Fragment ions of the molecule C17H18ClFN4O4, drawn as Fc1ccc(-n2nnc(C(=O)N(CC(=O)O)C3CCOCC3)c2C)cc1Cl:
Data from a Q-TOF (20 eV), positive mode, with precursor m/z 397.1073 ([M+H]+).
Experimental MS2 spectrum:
DOMINANT [> 30 %]: 313.051 [C12H11ClFN4O3+]
INTERMEDIATE [5–30 %]: 238.018 [C10H6ClFN3O+] 239.040 256.029 267.046 285.044 325.051 [C13H11ClFN4O3+] 397.108 [C17H19ClFN4O4+]
Ion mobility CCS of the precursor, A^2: 193.5
